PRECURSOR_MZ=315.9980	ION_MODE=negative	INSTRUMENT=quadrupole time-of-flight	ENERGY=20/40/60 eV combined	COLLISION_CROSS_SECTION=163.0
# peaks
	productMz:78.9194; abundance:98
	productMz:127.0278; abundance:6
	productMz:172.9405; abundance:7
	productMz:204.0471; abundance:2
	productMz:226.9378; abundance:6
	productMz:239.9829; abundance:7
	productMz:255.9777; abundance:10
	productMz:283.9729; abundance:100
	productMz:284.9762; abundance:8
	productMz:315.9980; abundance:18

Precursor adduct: [M-H]-. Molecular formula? C12H13BrFNO3. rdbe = 6. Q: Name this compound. methyl 2-[(3-bromo-4-fluorophenyl)formamido]butanoate. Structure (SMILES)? c1(Br)cc(C(=O)NC(CC)C(=O)OC)ccc1F.
